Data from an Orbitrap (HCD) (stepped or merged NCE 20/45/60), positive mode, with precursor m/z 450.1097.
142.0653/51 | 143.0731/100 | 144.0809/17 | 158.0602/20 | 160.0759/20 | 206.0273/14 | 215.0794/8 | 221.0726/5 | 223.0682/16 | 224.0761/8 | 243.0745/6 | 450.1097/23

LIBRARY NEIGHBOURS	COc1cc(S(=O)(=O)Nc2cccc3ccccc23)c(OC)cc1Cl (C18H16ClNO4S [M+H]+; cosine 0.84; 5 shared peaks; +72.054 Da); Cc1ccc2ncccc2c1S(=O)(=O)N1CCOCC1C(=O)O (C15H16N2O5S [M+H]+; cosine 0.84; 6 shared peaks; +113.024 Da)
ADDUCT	[M+H]+
CANDIDATE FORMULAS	C21H18F3N3O3S (+0.7 ppm), C18H23Cl2F2N5S (+1.1 ppm), C16H22ClFN5O5P (-1.5 ppm); 146 CHNOPSFCl formulas within 5 ppm
FORMULA	C21H18F3N3O3S
FRAGMENTS	223.0682 C11H9F2N2O+; 215.0794 C10H10F3N2+; 206.0273 C10H8NO2S+; 160.0759 C10H10NO+; 158.0602 C10H8NO+; 144.0809 C10H10N+; 143.0731 C10H9N+; 142.0653 C10H8N+
RDBE	13
SMILES	Cc1ccc2ncccc2c1S(=O)(=O)N1CCNC(=O)C1c1ccc(C(F)(F)F)cc1
